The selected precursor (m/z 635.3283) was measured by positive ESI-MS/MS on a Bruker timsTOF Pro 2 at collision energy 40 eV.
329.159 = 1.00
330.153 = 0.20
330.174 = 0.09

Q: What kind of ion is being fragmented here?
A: [2M+Na]+
Q: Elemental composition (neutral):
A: C15H22N4O3
